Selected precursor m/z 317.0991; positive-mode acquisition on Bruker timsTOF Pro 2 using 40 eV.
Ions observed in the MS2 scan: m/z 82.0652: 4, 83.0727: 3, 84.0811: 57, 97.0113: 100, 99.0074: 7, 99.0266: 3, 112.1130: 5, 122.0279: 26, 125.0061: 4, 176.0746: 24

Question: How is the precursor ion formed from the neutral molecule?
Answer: [M+H]+
Question: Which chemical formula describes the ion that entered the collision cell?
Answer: C13H21N2O3S2+
Question: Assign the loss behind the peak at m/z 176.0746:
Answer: C6H7NOS
Question: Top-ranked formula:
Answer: C13H20N2O3S2
Question: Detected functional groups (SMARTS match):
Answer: amide, sulfonamide, piperidine, thiophene
Question: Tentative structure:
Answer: CCS(=O)(=O)N1CCC(NC(=O)Cc2cccs2)CC1
Question: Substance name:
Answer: N-[1-(ethanesulfonyl)piperidin-4-yl]-2-(thiophen-2-yl)acetamide
